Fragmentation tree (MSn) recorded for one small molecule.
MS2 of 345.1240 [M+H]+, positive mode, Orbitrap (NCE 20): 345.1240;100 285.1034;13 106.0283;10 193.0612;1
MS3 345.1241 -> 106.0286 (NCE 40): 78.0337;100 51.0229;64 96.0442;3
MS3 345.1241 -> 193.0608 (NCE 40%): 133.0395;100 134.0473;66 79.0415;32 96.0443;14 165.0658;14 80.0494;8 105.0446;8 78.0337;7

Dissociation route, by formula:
C18H18FN2O4+ -(C12H14FNO3)-> C6H4NO+
C18H18FN2O4+ -(C9H9FO)-> C9H9N2O3+
Formula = C18H17FN2O4
Smiles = COC(=O)C1CC(Oc2ccccc2F)CN1C(=O)c1cccnc1
